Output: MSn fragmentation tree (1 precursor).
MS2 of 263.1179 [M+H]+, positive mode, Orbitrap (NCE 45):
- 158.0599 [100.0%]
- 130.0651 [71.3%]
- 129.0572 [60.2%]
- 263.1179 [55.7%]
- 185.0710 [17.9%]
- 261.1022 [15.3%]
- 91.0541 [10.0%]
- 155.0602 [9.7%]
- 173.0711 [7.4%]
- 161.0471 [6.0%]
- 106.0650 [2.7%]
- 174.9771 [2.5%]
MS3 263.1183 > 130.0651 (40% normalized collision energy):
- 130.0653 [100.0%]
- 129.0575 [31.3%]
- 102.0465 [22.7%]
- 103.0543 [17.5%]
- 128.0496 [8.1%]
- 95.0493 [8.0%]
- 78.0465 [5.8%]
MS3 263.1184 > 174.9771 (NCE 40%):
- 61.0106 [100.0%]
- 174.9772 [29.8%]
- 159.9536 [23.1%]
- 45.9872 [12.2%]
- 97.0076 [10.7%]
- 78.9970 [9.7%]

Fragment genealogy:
C17H15N2O+ -(C8H7NO)-> C9H8N+
- Molecular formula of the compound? C17H14N2O
- Any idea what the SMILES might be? O=C(NCc1ccccc1)c1ccc2ncccc2c1
- Molecule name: N-benzylquinoline-6-carboxamide
